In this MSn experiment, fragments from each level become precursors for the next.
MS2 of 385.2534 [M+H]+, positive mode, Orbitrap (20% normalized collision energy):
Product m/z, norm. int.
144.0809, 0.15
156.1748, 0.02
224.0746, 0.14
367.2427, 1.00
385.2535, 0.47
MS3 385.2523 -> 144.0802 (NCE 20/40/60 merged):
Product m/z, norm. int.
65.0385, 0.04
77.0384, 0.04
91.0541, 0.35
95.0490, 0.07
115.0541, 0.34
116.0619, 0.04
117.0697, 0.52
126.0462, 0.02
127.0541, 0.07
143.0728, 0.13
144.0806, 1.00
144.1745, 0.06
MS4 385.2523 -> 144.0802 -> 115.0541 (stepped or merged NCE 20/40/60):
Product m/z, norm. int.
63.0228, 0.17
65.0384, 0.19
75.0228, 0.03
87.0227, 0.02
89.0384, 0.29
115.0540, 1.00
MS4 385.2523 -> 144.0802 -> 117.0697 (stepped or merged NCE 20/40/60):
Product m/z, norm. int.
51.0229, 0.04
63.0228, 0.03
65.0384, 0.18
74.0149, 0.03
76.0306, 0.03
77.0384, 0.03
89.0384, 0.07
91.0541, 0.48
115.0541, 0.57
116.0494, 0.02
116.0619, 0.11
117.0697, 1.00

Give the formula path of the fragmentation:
C20H37N2O3S+ -(C10H27NO3S)-> C10H10N+ -(CH3N)-> C9H7+
C20H37N2O3S+ -(C10H27NO3S)-> C10H10N+ -(CHN)-> C9H9+
Molecular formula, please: C20H36N2O3S. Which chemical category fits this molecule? Benzenoids > Benzene and substituted derivatives > Phenylbutylamines. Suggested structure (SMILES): CCCCCCCN(CC)CCCC(O)c1ccc(NS(C)(=O)=O)cc1. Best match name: Ibutilide.
